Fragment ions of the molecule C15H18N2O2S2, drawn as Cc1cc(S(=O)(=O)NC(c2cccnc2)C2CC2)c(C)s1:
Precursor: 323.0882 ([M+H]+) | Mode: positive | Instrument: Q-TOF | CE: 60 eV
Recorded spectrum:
80.050 428 C5H6N+
107.062 637 C6H7N2+
117.058 955 C8H7N+
130.066 979 C9H8N+
131.064 422
132.069 702 C8H8N2+
132.082 999 C9H10N+
133.078 774
CCS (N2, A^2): 175.5
